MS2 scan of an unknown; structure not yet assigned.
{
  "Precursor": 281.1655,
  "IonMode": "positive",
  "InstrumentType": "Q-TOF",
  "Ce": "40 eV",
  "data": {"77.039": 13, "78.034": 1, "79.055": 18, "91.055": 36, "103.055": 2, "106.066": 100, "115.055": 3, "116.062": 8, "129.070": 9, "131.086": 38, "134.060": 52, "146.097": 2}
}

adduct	[M+H]+
neutral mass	280.1576
formula	C18H20N2O
smiles	CNc1cccc(C(=O)N2CCC(c3ccccc3)C2)c1
